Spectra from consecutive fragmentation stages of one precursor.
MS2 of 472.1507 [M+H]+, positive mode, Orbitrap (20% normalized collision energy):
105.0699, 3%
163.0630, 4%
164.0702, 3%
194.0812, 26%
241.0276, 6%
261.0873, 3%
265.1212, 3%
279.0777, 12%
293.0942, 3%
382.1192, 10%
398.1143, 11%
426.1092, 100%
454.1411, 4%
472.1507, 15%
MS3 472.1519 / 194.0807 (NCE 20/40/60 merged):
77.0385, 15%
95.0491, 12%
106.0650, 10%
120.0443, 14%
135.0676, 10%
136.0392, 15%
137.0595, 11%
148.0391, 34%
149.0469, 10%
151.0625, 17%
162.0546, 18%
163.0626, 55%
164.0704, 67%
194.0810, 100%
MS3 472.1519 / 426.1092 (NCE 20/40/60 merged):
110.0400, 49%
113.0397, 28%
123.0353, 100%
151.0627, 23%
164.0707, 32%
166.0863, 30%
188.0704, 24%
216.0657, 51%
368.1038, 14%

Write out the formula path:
C23H23FN3O7+, minus C13H11FN2O4 gives C10H12NO3+
C23H23FN3O7+, minus C2H6O gives C21H17FN3O6+
{"formula": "C23H22FN3O7", "smiles": "c1c(OCC(=O)Nc2ccc(OC)cc2OC)c(C(=O)OCC)nn(-c2ccc(F)cc2)c1=O"}
